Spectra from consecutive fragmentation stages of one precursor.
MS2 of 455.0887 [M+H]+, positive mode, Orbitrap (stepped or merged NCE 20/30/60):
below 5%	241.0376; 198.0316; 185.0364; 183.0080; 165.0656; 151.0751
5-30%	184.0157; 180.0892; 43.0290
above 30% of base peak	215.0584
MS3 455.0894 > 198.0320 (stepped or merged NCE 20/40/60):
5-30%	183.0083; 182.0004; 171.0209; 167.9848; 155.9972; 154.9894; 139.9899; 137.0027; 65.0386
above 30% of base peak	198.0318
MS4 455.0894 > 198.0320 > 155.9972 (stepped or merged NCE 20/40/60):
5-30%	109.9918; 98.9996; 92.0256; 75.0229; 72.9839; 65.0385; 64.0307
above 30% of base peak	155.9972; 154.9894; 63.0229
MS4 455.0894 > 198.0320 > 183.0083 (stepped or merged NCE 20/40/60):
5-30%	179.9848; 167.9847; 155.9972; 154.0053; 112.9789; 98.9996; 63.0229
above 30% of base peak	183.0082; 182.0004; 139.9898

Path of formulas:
C19H21Cl2N4O5+ -(C10H12ClN3O3)-> C9H9ClNO2+ -(C2H4N)-> C7H5ClO2+
C19H21Cl2N4O5+ -(C10H12ClN3O3)-> C9H9ClNO2+ -(CH3)-> C8H6ClNO2+
1. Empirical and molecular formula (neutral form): C19H20Cl2N4O5
2. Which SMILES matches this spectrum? COc1cc(C=NNC(=O)NN=Cc2cc(Cl)c(OC)c(OC)c2)cc(Cl)c1OC
